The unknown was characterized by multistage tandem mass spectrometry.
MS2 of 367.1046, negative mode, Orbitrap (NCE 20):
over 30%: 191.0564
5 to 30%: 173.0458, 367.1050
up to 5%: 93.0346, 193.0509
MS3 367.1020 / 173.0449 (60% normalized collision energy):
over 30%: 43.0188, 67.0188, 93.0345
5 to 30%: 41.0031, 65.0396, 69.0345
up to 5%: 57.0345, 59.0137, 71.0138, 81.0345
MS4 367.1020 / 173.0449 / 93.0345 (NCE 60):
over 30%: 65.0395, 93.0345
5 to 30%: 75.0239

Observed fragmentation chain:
C17H19O9-, minus C10H10O4 gives C7H9O5-, minus CH4O4 gives C6H5O-
Precursor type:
[M-H]-
Which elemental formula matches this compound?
C17H20O9
Which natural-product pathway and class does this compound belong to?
Shikimates and Phenylpropanoids / Phenylpropanoids (C6-C3) / Cinnamic acids and derivatives
Record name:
3-Feruloylquinic acid
Tentative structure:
COc1cc(C=CC(=O)OC2CC(O)(C(=O)O)CC(O)C2O)ccc1O
